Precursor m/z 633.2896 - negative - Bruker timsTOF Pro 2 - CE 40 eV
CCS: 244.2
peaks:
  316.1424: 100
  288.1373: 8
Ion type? [2M-H]-. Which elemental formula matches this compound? C15H19N5O3. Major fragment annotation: 316.1424 C15H18N5O3-. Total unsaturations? 9. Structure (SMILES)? COC1CN(C(=O)c2cc(C)nc(O)c2)CC1c1cn(C)nn1.
